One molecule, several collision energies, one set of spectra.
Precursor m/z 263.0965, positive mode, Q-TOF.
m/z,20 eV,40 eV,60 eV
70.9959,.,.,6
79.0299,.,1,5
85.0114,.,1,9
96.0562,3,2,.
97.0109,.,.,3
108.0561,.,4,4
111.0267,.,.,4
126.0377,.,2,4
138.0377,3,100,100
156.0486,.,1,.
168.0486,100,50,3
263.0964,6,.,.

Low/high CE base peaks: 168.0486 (C8H10NOS+) / 138.0377 (C7H8NS+).
Which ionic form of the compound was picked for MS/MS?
[M+H]+
Main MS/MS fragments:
168.0486 C8H10NOS+; 138.0377 C7H8NS+
Neutral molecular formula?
C12H14N4OS
Assigned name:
N-(2-{4H,6H,7H-pyrano[4,3-d][1,3]thiazol-2-yl}ethyl)pyrazin-2-amine
Which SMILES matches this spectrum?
c1cnc(NCCc2nc3c(s2)COCC3)cn1
